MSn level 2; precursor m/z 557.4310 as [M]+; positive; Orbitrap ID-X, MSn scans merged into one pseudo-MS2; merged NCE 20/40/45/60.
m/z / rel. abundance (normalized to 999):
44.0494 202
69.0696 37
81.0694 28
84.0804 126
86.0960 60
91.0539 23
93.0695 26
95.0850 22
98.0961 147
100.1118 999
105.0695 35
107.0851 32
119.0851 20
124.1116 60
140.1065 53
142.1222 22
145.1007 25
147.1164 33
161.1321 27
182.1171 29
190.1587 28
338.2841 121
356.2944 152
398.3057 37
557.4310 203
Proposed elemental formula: C34H57N2O4+. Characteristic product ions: 84.0804 = tetrahydropyridinium (piperidine type). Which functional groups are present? ester, tertiary amine, quaternary ammonium, piperidine, steroid-type tetracycle. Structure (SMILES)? C1(OC(C)=O)C([N+]2(C)CCCCC2)CC2C3CCC4CC(OC(C)=O)C(N5CCCCC5)CC4(C)C3CCC21C. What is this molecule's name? Vecuronium.
